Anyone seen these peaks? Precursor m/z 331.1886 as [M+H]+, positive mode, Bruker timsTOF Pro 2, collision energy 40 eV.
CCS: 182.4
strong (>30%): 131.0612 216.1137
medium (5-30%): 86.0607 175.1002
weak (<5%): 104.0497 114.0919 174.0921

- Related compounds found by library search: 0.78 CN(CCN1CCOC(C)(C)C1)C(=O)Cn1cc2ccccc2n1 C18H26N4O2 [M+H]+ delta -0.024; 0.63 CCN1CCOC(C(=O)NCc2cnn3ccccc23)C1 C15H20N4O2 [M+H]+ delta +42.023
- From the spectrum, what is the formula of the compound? C16H22N6O2
- Identify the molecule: N-methyl-N-[2-(morpholin-4-yl)ethyl]-2-[4-(1H-1,2,3,4-tetrazol-1-yl)phenyl]acetamide
- Any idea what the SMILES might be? n1nncn1-c1ccc(CC(=O)N(C)CCN2CCOCC2)cc1
